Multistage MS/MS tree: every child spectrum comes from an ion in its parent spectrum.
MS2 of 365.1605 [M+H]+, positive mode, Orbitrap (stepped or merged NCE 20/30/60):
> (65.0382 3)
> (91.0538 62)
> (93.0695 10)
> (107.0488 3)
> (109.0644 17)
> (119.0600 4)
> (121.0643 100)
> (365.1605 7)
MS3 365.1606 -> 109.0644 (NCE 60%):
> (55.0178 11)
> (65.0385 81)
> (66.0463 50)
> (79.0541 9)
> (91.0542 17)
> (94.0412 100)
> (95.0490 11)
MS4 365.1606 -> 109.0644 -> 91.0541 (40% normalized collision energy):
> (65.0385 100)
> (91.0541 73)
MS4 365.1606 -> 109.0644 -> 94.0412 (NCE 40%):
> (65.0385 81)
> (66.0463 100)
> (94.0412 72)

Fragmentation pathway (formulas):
C20H21N4O3+ -(C13H12N4O2)-> C7H9O+ -(H2O)-> C7H7+
C20H21N4O3+ -(C13H12N4O2)-> C7H9O+ -(CH3)-> C6H6O+
formula	C20H20N4O3
smiles	COc1ccccc1Cn1cnc2cc(C(=O)N3CCNC(=O)C3)ccc21
